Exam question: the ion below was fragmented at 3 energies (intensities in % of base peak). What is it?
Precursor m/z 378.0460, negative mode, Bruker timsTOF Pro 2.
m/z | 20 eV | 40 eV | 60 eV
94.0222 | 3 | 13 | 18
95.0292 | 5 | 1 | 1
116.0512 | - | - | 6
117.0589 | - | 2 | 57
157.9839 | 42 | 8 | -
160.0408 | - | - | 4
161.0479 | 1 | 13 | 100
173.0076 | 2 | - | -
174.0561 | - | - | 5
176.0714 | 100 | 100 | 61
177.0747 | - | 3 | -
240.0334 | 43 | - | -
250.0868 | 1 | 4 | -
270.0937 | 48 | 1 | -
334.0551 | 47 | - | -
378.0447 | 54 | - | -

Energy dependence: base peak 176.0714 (C10H10NO2-) at low CE -> 161.0479 (C9H7NO2-) at high CE.
{"adduct": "[M-H]-", "formula": "C17H14FNO6S", "smiles": "COC(=O)c1ccc2c(c1)CCN2S(=O)(=O)c1cc(C(=O)O)ccc1F"}
